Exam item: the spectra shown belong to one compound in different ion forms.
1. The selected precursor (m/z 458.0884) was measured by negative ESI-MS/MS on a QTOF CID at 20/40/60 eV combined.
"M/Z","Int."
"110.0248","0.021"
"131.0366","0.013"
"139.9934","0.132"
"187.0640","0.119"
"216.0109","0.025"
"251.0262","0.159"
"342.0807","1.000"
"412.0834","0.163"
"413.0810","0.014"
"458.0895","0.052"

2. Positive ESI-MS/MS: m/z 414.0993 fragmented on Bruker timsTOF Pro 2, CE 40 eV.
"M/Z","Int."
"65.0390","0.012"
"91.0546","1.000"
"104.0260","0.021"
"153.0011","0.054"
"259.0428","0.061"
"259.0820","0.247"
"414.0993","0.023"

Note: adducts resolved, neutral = 413.0902 from 458.0884 as [M+HCOO]-; 413.0920 from 414.0993 as [M+H]+.
1. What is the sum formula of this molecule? C19H18F3NO4S
2. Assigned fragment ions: from the [M+HCOO]- precursor, 412.0834 C19H17F3NO4S-; 342.0807 C18H16NO4S-; 251.0262 C11H9NO4S-; 139.9934 C6H4O2S-
3. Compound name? 1-(3-phenylmethanesulfonylbenzoyl)-3-(trifluoromethyl)pyrrolidin-3-ol
4. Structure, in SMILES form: N1(C(=O)c2cccc(S(=O)(=O)Cc3ccccc3)c2)CCC(O)(C(F)(F)F)C1
